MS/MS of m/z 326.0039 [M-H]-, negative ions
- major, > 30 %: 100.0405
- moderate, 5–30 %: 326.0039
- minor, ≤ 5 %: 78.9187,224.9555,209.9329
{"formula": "C13H14BrNO4", "fragments": "224.9555 C9H6BrO2-, 100.0405 C4H6NO2-, 78.9187 Br-", "smiles": "COc1ccc(Br)c(CC(=O)NC2(C(=O)O)CC2)c1", "name": "1-[2-(2-bromo-5-methoxyphenyl)acetamido]cyclopropane-1-carboxylic acid", "instrument": "Bruker timsTOF Pro 2", "collision_energy": "stepped 20/40/60 eV", "ccs": "165.1"}
